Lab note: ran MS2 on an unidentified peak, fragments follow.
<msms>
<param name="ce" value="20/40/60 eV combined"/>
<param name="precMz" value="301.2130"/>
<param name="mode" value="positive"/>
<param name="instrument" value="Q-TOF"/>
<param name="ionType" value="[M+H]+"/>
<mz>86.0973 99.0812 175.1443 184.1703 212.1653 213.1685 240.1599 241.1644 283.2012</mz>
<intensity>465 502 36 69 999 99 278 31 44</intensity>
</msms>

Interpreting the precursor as [M+H]+ gives M = 301.2130 - 1.0073, i.e. 300.2057 Da.
Mass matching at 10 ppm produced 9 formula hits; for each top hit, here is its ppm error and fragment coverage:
C15H28N2O4 +2.7 ppm, 95%
C13H25FN6O -5.5 ppm, 41%
C16H29FN2S +7.2 ppm, 22%
C8H25FN8O3 +7.9 ppm, 33%
C10H26F2N6O2 -9.4 ppm, 20%
Chosen: C15H28N2O4. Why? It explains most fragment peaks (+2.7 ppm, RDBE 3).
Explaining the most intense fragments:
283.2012 C15H27N2O3+, loss of water (H2O)
240.1599 C13H22NO3+, loss of C2H7NO
212.1653 C12H22NO2+, loss of C3H7NO2
184.1703 C11H22NO+, loss of C4H7NO3
175.1443 C8H19N2O2+, loss of C7H10O2
99.0812 C6H11O+, loss of C9H18N2O3
86.0973 C5H12N+, loss of C10H17NO4; leucine/isoleucine immonium
Structural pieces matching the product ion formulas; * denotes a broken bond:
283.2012 *CCNC(=O)C(CC(C)C)NC(=O)C1OC(C)CC1C
240.1599 *C(=O)C(CC(C)C)NC(=O)C1OC(C)CC1C
212.1653 *C(CC(C)C)NC(=O)C1OC(C)CC1C
175.1443 *NC(CC(C)C)C(=O)NCCO
Confirmed: CC(C)CC(NC(=O)C1OC(C)CC1C)C(=O)NCCO (C15H28N2O4).
